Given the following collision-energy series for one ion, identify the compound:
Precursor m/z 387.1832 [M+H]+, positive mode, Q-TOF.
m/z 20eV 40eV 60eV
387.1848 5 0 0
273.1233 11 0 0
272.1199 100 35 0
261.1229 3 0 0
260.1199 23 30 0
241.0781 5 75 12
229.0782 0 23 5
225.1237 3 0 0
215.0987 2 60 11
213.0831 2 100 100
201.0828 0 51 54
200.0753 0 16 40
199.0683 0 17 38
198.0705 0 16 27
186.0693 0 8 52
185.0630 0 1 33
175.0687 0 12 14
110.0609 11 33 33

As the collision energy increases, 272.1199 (C15H15FN3O+) gives way to 213.0831 (C13H10FN2+) as the dominant ion.
1. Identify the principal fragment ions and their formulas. 272.1199 C15H15FN3O+; 260.1199 C14H15FN3O+; 241.0781 C14H10FN2O+; 229.0782 C13H10FN2O+; 215.0987 C13H12FN2+; 213.0831 C13H10FN2+; 201.0828 C12H10FN2+; 200.0753 C12H9FN2+
2. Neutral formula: C20H23FN4O3
3. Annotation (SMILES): CN1C(=O)CC(CNC(=O)C2CCCO2)C1c1cnn(-c2ccc(F)cc2)c1
